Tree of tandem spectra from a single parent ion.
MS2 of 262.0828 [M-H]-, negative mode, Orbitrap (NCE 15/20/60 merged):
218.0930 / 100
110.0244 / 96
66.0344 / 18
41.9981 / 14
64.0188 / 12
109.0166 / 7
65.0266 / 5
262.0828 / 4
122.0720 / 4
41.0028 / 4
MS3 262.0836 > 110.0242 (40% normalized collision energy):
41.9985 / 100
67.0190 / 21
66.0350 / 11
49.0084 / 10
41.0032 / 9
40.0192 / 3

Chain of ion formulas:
C12H12N3O4- -(C7H8N2O2)-> C5H4NO2-
- What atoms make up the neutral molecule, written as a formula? C12H13N3O4
- Structure, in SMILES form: Cc1c(CNC(=O)c2ccc(C(=O)O)o2)cnn1C
